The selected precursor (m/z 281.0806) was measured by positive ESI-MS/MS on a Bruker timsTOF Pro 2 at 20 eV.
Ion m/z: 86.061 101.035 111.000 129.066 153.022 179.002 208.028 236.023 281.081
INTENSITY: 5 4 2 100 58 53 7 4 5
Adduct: [M+H]+
Formula: C12H13ClN4O2
Fragments: 236.023 C10H7ClN3O2+, 208.028 C9H7ClN3O+, 179.002 C8H4ClN2O+, 153.022 C7H6ClN2+, 86.061 C4H8NO+
Smiles: CCNC(=O)CNc1nc(-c2cccc(Cl)c2)no1
